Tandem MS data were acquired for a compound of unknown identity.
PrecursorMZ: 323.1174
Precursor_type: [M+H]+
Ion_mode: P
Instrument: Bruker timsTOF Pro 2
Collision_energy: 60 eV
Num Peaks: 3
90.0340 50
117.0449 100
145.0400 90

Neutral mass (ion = [M+H]+): 323.1174 - 1.0073 = 322.1101 Da.
Of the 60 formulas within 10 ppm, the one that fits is C14H18N4O3S (+0.5 ppm, RDBE 8).
Explaining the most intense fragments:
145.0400 C8H5N2O+, loss of C6H14N2O2S
117.0449 C7H5N2+, loss of C7H14N2O3S
90.0340 C6H4N+, loss of C8H15N3O3S
Hence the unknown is CNS(=O)(=O)C1CCN(C(=O)c2cn3ccccc3n2)CC1, corresponding to C14H18N4O3S.
